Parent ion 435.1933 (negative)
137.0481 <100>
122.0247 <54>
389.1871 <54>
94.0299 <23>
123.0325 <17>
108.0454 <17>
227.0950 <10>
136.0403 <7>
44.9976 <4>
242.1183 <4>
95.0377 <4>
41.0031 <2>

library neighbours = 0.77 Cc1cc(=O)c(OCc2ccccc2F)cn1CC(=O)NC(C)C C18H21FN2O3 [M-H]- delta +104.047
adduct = [M+HCOO]-
formula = C24H26N2O3
precursor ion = C25H27N2O5-
groups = amide; benzene ring; pyridine
smiles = Cc1ccc(COc2cn(CC(=O)NCCc3ccccc3)c(C)cc2=O)cc1
instrument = Orbitrap ID-X, MSn scans merged into one pseudo-MS2
collision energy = merged NCE 15/20/40/60
